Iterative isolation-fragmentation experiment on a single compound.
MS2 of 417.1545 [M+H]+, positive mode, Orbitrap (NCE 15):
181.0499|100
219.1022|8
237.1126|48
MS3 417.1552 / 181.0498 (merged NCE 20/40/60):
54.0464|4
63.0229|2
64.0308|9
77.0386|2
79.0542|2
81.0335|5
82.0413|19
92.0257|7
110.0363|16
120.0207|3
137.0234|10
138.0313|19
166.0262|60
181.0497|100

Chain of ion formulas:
C22H25O8+, minus C13H16O4 gives C9H9O4+
Formula	C22H24O8
Smiles	CC=CC1=CC2=C(CO1)C(=O)C(C)(O)C(OC(=O)c1c(O)cc(OC)c(O)c1C)C2
